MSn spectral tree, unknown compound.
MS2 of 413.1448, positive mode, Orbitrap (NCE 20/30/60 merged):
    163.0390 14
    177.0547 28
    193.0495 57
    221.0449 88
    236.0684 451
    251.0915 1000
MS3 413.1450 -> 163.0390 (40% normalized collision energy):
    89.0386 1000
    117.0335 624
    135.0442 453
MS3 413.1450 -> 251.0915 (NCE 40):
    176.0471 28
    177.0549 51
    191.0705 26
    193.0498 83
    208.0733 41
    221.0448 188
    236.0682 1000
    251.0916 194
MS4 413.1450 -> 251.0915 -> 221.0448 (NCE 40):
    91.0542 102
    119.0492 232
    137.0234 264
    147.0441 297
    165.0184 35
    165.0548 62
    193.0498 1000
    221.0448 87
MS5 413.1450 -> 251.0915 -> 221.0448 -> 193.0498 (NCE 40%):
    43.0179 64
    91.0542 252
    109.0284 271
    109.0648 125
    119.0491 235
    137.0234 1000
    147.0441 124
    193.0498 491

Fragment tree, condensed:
C19H25O10+ -(C6H10O5)-> C13H15O5+ -(C2H6)-> C11H9O5+ -(CO)-> C10H9O4+
1. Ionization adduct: [M+H]+
2. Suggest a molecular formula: C19H24O10
3. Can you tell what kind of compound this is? Coumarins and derivatives / Coumarin glycosides
4. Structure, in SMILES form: COc1cc(C)c2c(OC)c(C)c(=O)oc2c1OC1OC(CO)C(O)C(O)C1O
